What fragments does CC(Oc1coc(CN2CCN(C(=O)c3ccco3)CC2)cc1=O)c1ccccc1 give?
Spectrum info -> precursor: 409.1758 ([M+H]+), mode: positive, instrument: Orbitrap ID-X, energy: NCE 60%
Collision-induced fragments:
79.054 5 C6H7+
95.013 67 C5H3O2+
97.028 7 C5H5O2+
103.054 4 C8H7+
105.070 100 C8H9+
125.023 15 C6H5O3+
138.055 22 C7H8NO2+
164.071 9 C9H10NO2+
